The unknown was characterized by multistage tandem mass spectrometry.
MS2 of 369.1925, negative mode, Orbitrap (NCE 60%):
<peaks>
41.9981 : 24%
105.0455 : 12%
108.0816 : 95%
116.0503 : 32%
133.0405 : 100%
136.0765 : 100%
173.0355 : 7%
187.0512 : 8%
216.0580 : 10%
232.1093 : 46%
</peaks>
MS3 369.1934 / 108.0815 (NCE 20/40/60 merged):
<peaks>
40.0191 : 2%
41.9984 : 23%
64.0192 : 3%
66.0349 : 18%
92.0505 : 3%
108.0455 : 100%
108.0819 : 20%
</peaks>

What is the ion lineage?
C20H25N4O3-, minus C13H15N3O3 gives C7H10N-
1. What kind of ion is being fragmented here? [M-H]-
2. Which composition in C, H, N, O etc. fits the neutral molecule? C20H26N4O3
3. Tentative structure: CC(C)c1cc(C(=O)Nc2ccc(NC(=O)CCN(C)C)cc2)cc(=O)[nH]1
